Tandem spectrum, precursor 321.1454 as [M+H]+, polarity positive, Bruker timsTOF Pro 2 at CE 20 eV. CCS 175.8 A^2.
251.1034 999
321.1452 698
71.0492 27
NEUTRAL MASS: 320.1372
FORMULA: C16H20N2O5
PRECURSOR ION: C16H21N2O5+
SMILES: O=C(c1ccnc(OC2CCOC2)c1)N1CC2COCC(C1)O2
